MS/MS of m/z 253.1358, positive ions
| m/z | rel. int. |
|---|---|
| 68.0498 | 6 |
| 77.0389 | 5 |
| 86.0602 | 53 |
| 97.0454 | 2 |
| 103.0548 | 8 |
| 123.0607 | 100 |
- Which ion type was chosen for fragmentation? [M+H]+
- Molecular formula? C13H17FN2O2
- Are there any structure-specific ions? 77.0389 = phenyl
- Give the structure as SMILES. N1CC(O)CC1C(=O)NCc1ccc(F)c(C)c1
- Which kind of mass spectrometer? Bruker timsTOF Pro 2
- CE: 40 eV
